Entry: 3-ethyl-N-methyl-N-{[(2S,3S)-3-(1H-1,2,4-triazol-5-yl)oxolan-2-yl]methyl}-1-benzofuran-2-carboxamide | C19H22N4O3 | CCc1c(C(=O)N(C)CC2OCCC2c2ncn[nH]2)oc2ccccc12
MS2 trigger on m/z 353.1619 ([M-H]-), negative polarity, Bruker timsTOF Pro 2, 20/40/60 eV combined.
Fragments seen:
353.162 100
145.066 56
120.057 24
117.072 17
202.088 12
181.109 3
150.067 3
122.073 3
107.050 2
CCS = 185.8
